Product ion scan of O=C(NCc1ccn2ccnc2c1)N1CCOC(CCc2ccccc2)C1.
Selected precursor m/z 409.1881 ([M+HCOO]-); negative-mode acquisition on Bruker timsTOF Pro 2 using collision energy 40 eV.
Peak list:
103.0550:4
117.0447:10
131.0508:17
131.0686:4
133.0653:100
144.0535:5
144.0583:4
172.0500:11
Collision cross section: 202.7
